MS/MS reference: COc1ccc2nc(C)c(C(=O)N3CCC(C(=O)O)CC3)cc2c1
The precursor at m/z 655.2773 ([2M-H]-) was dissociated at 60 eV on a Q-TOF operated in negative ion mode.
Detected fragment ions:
327.1351 100
172.0767 67
283.1441 49
253.0992 11
267.1134 10
